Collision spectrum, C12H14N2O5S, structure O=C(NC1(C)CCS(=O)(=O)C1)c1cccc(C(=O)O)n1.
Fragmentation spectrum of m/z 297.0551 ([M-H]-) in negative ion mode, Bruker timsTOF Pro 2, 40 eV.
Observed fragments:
74.9906,18[C2H3OS-] 78.0346,29[C5H4N-] 78.9854,72[CH3O2S-] 92.0500,4[C6H6N-] 104.0496,7 120.0427,6 120.0462,16 121.0413,100[C6H5N2O-] 131.0180,5[C5H7O2S-] 147.0572,10[C8H7N2O-] 161.0689,9 161.0749,13 253.0660,14[C11H13N2O3S-]
Ion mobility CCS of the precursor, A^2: 173.3
